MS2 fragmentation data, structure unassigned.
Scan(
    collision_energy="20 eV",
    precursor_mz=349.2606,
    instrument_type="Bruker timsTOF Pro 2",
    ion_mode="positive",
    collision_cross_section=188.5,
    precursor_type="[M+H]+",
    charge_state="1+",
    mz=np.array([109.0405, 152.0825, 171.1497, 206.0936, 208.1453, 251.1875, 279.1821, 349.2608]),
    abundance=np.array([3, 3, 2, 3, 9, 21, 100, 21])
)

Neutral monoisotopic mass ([M+H]+): 349.2606 - 1.0073 = 348.2533 Da
Note: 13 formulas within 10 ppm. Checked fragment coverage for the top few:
C12H32N10S +0.3 ppm, 100%
C19H32N4O2 +2.3 ppm, 100%
C17H37N2O3P -2.5 ppm, 100%
C18H37ClN2O2 -3.0 ppm, 98%
C14H33ClN8 +4.7 ppm, 100%
Tie-break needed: C19H32N4O2 = C12H32N10S on fragment coverage. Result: C19H32N4O2 (+2.3 ppm, RDBE 6).
Key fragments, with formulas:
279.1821 C14H23N4O2+, loss of C5H10
251.1875 C13H23N4O+, loss of C6H10O
208.1453 C11H18N3O+, loss of C8H15NO
206.0936 C10H12N3O2+, loss of C9H21N
152.0825 C7H10N3O+, loss of C12H23NO
So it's CCC(CC)n1nc(C)cc1C(=O)N1CCN(CC(C)C)C(=O)C1C, which fits C19H32N4O2.
Alternative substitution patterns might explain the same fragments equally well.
